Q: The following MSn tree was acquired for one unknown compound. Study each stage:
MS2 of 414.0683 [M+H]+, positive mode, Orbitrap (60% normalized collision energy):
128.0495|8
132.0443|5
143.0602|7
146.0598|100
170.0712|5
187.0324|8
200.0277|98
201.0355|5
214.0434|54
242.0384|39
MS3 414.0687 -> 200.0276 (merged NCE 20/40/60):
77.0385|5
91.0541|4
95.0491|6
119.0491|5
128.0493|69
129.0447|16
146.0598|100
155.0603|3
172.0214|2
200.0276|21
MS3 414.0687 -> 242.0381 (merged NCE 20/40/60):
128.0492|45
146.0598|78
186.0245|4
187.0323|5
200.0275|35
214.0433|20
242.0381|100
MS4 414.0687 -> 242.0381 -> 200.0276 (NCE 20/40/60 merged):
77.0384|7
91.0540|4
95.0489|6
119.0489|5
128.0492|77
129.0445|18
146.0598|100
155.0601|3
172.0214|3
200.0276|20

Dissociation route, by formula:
C18H16N5O3S2+ -(C8H10N2O3S)-> C10H6N3S+
C18H16N5O3S2+ -(C6H8N2O2S)-> C12H8N3OS+ -(C2H2O)-> C10H6N3S+
1. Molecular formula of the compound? C18H15N5O3S2
2. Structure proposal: NS(=O)(=O)c1ccc(NC(=O)CSc2nnc3ccc4ccccc4n23)cc1
